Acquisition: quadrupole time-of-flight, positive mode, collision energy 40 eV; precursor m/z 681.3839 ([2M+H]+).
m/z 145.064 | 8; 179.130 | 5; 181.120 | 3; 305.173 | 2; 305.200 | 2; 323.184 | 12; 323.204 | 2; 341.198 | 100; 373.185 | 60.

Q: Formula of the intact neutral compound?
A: C19H24N4O2
Q: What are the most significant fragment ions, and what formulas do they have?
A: 341.198 C19H25N4O2+, 179.130 C9H15N4+, 145.064 C10H9O+
Q: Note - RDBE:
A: 10
Q: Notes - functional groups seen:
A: amide; alcohol; benzene ring
Q: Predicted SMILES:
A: Cn1cnnc1C1CC(O)C(CNC(=O)c2cccc3c2CCC3)C1
